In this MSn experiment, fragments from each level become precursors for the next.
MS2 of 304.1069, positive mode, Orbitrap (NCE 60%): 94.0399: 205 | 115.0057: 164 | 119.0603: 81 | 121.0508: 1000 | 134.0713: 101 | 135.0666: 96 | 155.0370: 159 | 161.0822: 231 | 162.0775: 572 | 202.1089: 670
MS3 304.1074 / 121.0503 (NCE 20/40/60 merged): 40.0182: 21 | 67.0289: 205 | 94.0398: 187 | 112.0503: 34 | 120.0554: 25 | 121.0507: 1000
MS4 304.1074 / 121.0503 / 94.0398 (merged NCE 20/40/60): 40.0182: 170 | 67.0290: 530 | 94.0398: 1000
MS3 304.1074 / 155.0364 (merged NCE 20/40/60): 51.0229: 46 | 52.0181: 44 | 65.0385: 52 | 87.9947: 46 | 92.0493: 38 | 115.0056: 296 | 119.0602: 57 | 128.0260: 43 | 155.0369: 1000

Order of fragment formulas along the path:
C13H15ClN7+, minus C8H10ClN3 gives C5H5N4+, minus CHN gives C4H4N3+
C13H15ClN7+, minus C6H7N5 gives C7H8ClN2+
Adduct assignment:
[M+H]+
Deduce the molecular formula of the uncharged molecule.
C13H14ClN7
Can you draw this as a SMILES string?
Cc1nnc2c(N3CC(Cn4cc(Cl)cn4)C3)nccn12
